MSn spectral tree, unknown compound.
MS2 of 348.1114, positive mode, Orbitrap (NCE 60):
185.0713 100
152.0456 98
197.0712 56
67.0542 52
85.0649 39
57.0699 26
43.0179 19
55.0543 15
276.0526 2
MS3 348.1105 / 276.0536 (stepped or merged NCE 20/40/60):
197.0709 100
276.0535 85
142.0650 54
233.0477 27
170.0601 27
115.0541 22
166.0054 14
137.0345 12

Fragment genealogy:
C17H19ClN3O3+, minus C4H8O gives C13H11ClN3O2+
Adduct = [M+H]+
Formula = C17H18ClN3O3
Smiles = O=C1NC2=C(C(=O)N(CC3CCCO3)C2)C(c2ccccc2Cl)N1
